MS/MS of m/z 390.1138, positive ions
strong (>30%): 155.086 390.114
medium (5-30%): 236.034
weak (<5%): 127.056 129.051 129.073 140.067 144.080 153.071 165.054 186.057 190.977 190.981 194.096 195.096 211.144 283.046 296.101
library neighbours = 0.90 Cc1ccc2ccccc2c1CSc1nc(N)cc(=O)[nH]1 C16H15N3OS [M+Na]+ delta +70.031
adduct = [M+Na]+
formula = C21H21NO3S
fragments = 155.086 C12H11+
smiles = c12ccccc1ccc(C(C)NC(=O)c1ccccc1S(=O)(=O)CC)c2
instrument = Bruker timsTOF Pro 2
collision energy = 40 eV
ccs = 185.0
